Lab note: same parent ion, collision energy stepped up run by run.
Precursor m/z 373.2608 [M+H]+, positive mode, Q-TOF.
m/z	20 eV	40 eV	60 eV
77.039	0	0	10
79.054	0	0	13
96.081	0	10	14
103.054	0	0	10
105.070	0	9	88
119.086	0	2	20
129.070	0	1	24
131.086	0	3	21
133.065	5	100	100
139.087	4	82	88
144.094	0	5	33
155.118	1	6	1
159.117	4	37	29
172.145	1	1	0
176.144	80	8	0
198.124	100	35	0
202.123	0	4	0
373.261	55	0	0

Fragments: 198.124 C9H16N3O2+; 176.144 C12H18N+; 159.117 C12H15+; 144.094 C11H12+; 139.087 C7H11N2O+; 131.086 C10H11+; 129.070 C10H9+; 119.086 C9H11+
Formula: C21H32N4O2
Smiles: CNC(=O)CN1CCC(NC(=O)N2CCCC2c2cccc(C)c2C)CC1
